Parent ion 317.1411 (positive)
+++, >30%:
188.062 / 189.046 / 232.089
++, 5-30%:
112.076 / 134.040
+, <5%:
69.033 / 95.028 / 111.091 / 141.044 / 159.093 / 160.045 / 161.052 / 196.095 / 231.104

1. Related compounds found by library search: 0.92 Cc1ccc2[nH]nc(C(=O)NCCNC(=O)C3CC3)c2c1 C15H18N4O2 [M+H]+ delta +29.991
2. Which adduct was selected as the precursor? [M+H]+
3. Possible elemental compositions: C16H17FN4O2 (+0.9 ppm), C11H17F5N4O (+5.0 ppm), C9H14F2N10O (+5.7 ppm), C17H26Cl2O (-7.1 ppm); 47 CHNOPSFCl formulas within 10 ppm
4. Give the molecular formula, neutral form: C16H17FN4O2
5. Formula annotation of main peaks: 232.089 C12H11FN3O+, 189.046 C10H6FN2O+, 188.062 C10H7FN3+
6. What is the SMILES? CC1(C)C(=O)NCCN1C(=O)c1ccn(-c2ccc(F)cc2)n1
7. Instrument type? Bruker timsTOF Pro 2
8. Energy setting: 40 eV
9. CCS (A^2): 175.5
